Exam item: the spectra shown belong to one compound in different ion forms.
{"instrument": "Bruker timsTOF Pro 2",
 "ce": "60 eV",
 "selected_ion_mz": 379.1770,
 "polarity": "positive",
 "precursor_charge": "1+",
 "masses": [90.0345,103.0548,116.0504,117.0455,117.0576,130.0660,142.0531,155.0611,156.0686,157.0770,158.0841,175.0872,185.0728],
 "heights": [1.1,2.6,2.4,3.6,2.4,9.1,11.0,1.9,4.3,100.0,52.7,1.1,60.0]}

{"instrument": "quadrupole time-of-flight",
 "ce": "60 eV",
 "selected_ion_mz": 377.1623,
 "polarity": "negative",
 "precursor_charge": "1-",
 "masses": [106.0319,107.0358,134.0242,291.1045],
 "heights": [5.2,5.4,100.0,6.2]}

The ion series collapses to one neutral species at 378.1697 from 379.1770 as [M+H]+; 378.1696 from 377.1623 as [M-H]-.
{"formula": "C21H22N4O3", "fragments": "from the [M-H]- precursor, 134.0242 C7H4NO2-", "smiles": "CCNC(=O)COc1ccc(NC(=O)c2ccc3nc(C)c(C)nc3c2)cc1"}
